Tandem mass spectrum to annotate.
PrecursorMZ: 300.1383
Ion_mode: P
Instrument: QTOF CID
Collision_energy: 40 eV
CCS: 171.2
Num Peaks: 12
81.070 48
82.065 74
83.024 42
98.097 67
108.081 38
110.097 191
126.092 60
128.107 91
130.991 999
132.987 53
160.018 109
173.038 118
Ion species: [M+H]+. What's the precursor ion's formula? C13H22N3O3S+. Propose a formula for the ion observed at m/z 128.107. C7H14NO+. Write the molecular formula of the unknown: C13H21N3O3S. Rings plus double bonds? 5. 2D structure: C12(CCOC1)CCN(S(=O)(=O)c1cnn(C(C)C)c1)C2.
